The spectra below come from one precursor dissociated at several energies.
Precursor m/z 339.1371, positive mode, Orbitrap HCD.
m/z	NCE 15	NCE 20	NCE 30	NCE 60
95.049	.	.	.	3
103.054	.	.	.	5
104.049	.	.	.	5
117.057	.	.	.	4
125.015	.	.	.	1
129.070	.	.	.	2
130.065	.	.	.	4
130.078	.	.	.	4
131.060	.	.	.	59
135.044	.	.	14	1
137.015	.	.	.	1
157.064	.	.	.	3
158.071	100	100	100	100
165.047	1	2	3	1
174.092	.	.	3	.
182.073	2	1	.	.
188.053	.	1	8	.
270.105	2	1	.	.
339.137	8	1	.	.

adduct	[M+H]+
formula	C19H19ClN4
smiles	Clc1cccc(C2(CNC(c3ccccc3)c3ncn[nH]3)CC2)c1
